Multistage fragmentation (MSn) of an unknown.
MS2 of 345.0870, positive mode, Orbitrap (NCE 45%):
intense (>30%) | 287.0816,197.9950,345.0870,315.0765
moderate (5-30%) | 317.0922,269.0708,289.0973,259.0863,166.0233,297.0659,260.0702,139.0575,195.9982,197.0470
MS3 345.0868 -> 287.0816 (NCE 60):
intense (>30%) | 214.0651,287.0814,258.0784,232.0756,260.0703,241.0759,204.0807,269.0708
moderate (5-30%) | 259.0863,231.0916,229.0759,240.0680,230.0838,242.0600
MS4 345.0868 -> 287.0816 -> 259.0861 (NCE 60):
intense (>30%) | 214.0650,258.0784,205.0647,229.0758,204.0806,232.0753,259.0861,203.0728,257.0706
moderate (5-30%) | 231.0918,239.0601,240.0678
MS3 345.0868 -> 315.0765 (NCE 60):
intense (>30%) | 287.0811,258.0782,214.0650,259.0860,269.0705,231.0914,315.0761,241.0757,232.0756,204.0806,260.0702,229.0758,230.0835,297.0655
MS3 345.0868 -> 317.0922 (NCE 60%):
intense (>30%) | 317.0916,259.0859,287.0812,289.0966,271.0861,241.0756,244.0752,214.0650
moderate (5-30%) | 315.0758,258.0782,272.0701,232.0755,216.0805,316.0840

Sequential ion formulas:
C20H13N2O4+ -(C2H2O2)-> C18H11N2O2+ -(CO)-> C17H11N2O+
C20H13N2O4+ -(CH2O)-> C19H11N2O3+
C20H13N2O4+ -(CO)-> C19H13N2O3+
1. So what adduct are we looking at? [M+H]+
2. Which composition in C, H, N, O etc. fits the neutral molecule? C20H12N2O4
3. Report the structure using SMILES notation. N#Cc1c(-c2ccc3c(c2)OCO3)c2c([nH]c1=O)-c1ccccc1OC2
